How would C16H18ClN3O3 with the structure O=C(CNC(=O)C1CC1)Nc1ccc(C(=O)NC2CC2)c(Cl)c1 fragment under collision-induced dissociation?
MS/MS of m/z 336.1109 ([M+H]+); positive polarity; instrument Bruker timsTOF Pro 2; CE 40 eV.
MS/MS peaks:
| m/z | rel. int. |
|---|---|
| 69.034 | 137 |
| 98.061 | 87 |
| 126.011 | 66 |
| 154.006 | 999 |
| 211.028 | 29 |
